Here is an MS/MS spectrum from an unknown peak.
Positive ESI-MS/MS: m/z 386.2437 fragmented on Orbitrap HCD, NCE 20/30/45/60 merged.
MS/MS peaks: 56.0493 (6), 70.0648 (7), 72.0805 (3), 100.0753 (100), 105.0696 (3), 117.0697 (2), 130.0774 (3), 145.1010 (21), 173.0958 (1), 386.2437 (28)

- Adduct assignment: [M+H]+
- Formula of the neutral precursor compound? C22H31N3O3
- Structure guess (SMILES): Cc1cc(C)cc(C2(C(=O)N3CCN(C(=O)CN4CCOCC4)CC3)CC2)c1
